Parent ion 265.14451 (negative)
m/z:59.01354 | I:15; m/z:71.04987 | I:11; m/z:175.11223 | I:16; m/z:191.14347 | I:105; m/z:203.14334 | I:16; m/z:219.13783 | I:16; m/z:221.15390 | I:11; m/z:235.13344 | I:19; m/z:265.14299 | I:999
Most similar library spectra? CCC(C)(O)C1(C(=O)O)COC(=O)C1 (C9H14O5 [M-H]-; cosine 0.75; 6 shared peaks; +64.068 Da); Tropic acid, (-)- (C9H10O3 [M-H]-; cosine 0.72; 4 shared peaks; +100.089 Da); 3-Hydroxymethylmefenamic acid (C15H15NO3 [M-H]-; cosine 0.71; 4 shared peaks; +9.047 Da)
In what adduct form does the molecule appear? [M-H]-
Predicted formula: C15H22O4
Ion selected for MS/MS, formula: C15H21O4-
Peak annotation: 191.14347 C13H19O-
Which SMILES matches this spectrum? CC1C(=O)CC2C3CCC(C(=O)O)C12CC3(C)CO
Instrument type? Orbitrap ID-X
CE: merged NCE 20/45/60
